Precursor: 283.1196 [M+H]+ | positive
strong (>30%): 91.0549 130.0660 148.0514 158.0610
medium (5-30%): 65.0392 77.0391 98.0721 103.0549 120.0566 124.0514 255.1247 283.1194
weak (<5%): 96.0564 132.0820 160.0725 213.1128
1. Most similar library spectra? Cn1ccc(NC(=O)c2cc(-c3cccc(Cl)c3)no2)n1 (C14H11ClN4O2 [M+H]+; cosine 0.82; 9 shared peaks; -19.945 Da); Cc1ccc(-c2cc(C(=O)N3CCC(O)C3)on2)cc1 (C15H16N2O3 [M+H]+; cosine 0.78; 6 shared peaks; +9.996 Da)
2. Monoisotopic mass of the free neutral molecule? 282.1117
3. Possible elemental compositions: C12H23FO2S2 (-0.1 ppm), C8H14N10S (-0.1 ppm), C15H14N4O2 (+2.3 ppm), C9H16F2N4O4 (-5.8 ppm), C10H14F4N4O (+6.9 ppm); 25 CHNOPSFCl formulas within 10 ppm
4. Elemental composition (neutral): C15H14N4O2
5. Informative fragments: 77.0391 = phenyl
6. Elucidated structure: Cc1ccc(-c2cc(C(=O)Nc3cc(C)n[nH]3)on2)cc1
7. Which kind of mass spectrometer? Bruker timsTOF Pro 2
8. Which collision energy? stepped 20/40/60 eV
9. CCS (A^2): 173.5
